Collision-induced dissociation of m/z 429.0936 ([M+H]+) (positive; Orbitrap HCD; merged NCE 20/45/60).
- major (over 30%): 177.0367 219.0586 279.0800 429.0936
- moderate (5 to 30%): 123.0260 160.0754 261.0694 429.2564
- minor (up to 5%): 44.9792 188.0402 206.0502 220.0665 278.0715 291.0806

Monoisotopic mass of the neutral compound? 428.0864
Q: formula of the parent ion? C21H21N2O4S2+
For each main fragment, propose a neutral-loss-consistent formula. 279.0800 C13H15N2O3S+; 219.0586 C11H11N2OS+; 123.0260 C7H7S+
Top-ranked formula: C21H20N2O4S2
Detected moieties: carboxylic acid; amide; methoxy; thioether; benzene ring; thiazole
Structure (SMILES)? S(CC(=O)Nc1nc(-c2ccc(OC)cc2)c(CCC(=O)O)s1)c1ccccc1
